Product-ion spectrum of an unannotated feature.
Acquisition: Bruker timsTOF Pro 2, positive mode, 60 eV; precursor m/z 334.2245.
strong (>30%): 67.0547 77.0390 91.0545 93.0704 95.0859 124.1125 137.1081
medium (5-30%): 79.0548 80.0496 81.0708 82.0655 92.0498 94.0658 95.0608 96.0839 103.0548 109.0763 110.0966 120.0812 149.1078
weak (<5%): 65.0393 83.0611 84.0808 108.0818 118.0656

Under [M+H]+, neutral M equals 334.2245 - 1.0073 = 333.2172 Da.
Tolerance 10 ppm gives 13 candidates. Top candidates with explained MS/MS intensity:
C17H27N5O2 +2.2 ppm, 96%
C12H28ClN9 +4.8 ppm, 73%
C12H25F2N9 -8.6 ppm, 93%
C15H26F3N5 +9.6 ppm, 93%
C22H27N3 -9.8 ppm, 96%
Both C17H27N5O2 and C22H27N3 account for the product ions equally. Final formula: C17H27N5O2 (+2.2 ppm, RDBE 7).
Peak-by-peak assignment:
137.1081 C8H13N2+, loss of C9H15N3O2
124.1125 C8H14N+, loss of C9H14N4O2
95.0859 C7H11+, loss of C10H17N5O2
93.0704 C7H9+, loss of C10H19N5O2
67.0547 C5H7+, loss of C12H21N5O2
Possible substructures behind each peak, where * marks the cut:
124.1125 *CNC1(*)CCCCCC1
95.0859 *C1(*)CCCCCC1
93.0704 *C1(*)CCCCCC1
Assigned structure Cc1nc(C2(NCc3noc(C(C)(C)C)n3)CCCCCC2)no1; molecular formula C17H27N5O2.
